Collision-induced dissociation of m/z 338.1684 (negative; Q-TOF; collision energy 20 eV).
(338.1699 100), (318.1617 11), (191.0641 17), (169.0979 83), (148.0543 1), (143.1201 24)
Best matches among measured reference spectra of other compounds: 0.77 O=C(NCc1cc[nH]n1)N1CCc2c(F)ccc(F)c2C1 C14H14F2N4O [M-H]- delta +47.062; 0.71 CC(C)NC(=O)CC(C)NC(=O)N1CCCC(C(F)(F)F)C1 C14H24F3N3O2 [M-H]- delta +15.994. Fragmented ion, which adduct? [M-H]-. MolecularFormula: C17H23F2N3O2. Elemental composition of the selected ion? C17H22F2N3O2-. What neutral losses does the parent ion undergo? FH (hydrogen fluoride) to 318.1617. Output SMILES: CC(C)(C)C(=O)NCCNC(=O)N1CCc2c(F)ccc(F)c2C1.
